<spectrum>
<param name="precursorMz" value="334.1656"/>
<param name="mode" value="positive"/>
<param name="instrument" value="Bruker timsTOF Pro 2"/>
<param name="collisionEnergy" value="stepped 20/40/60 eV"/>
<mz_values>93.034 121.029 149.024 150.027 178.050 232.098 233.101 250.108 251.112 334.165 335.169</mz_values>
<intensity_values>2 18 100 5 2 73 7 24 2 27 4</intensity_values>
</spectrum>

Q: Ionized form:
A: [M+H]+
Q: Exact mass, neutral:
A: 333.1576
Q: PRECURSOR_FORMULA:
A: C18H24NO5+
Q: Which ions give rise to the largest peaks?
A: 250.108 C13H16NO4+; 232.098 C13H14NO3+; 149.024 C8H5O3+
Q: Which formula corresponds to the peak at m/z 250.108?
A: C13H16NO4+
Q: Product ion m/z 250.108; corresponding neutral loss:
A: C5H8O
Q: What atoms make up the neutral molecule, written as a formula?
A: C18H23NO5
Q: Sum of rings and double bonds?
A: 8
Q: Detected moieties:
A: carboxylic acid; amide; benzene ring; piperidine
Q: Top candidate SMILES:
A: O=C(O)c1ccc(C(=O)N2CCC(OC3CCOCC3)CC2)cc1
Q: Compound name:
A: 4-[4-(oxan-4-yloxy)piperidine-1-carbonyl]benzoic acid
